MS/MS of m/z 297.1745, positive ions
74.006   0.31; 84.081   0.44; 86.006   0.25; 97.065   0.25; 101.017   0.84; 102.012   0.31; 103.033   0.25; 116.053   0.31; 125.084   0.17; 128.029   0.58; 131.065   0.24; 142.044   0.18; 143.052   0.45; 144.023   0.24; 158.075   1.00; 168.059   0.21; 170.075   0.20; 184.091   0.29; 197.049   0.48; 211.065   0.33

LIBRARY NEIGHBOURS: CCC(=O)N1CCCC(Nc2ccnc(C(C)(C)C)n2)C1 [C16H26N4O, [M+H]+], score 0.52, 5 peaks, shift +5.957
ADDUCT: [M+H]+
NEUTRAL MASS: 296.1671
FORMULA: C14H24N4OS
FRAGMENTS: 211.065 C8H11N4OS+, 197.049 C7H9N4OS+, 158.075 C6H12N3S+, 128.029 C4H6N3S+, 84.081 C5H10N+
SMILES: CC(C)CC1C(=O)NCCN1c1nc(C(C)(C)C)ns1
INSTRUMENT: Bruker timsTOF Pro 2
COLLISION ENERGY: 60 eV
CCS: 173.8
